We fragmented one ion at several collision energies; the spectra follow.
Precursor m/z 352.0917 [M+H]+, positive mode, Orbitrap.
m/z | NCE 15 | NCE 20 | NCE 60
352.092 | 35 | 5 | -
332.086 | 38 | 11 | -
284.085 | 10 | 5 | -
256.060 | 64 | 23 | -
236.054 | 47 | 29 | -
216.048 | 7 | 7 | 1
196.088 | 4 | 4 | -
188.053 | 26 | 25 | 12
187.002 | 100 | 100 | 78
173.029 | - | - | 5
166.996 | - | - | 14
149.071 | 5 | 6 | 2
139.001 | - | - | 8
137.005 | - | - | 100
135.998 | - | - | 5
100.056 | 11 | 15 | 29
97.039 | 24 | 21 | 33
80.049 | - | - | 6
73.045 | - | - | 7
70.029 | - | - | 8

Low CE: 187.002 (C8H5F2OS+) most intense. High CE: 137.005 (C7H5OS+) most intense.
FRAGMENTS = 332.086 C16H15FN3O2S+; 256.060 C12H12F2NOS+; 236.054 C12H11FNOS+; 188.053 C11H10NS+; 187.002 C8H5F2OS+; 166.996 C8H4FOS+; 137.005 C7H5OS+; 97.039 C4H5N2O+
FORMULA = C16H15F2N3O2S
SMILES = O=C(c1ccccc1SC(F)F)N1CCC(Oc2ccncn2)C1
